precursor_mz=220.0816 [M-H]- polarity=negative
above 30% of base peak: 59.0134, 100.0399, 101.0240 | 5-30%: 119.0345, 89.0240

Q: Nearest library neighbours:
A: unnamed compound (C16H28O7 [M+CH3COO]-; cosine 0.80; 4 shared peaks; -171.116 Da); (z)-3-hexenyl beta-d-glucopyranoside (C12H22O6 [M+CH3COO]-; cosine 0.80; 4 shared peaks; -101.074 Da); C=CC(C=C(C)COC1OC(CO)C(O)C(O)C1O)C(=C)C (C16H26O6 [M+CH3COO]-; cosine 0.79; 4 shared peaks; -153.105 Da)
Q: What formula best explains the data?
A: C8H15NO6
Q: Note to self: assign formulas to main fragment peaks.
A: 119.0345 C4H7O4-; 101.0240 C4H5O3-; 100.0399 C4H6NO2-; 89.0240 C3H5O3-; 59.0134 C2H3O2-
Q: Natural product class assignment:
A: Carbohydrates > Aminosugars and aminoglycosides > Aminosugars
Q: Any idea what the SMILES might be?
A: CC(=O)NC1C(O)OC(CO)C(O)C1O
Q: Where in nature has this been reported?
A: Homo sapiens, Escherichia coli, Caenorhabditis elegans
Q: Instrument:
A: Orbitrap ID-X
Q: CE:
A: NCE 20
